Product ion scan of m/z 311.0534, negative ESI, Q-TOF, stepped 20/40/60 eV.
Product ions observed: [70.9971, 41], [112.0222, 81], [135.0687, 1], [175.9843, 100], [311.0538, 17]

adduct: [M-H]-
precursor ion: C13H15N2O3S2-
fragments: 175.9843 C5H6NO2S2-, 112.0222 C5H6NS-
formula: C13H16N2O3S2
rdbe: 7
name: N-(5-ethyl-2-hydroxyphenyl)-2,4-dimethyl-1,3-thiazole-5-sulfonamide
smiles: CCc1ccc(O)c(NS(=O)(=O)c2sc(C)nc2C)c1
